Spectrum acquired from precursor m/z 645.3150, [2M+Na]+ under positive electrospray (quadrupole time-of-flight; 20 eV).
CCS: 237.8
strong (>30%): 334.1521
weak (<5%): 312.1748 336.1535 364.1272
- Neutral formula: C18H21N3O2
- What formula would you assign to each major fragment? 334.1521 C18H21N3NaO2+
